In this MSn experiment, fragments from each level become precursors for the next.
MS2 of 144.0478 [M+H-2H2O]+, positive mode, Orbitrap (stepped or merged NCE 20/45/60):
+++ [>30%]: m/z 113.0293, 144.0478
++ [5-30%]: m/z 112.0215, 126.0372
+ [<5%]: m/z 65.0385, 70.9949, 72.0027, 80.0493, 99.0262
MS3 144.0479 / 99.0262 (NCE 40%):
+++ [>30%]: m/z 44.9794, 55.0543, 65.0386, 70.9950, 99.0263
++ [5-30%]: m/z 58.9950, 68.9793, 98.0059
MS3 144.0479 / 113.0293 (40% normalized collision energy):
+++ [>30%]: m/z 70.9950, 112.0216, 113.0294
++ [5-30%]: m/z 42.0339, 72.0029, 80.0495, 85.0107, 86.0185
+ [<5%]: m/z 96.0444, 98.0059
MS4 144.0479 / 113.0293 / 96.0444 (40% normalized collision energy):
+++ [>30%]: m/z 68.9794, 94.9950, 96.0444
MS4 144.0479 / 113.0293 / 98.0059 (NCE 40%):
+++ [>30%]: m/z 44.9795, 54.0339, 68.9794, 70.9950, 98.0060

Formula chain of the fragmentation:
C6H10NOS+, minus CH3NO gives C5H7S+
C6H10NOS+, minus CH3O gives C5H7NS+, minus CH3 gives C4H4NS+
FORMULA: C6H13NO3S
SMILES: NC(CSCCCO)C(=O)O
NAME: Fudosteine
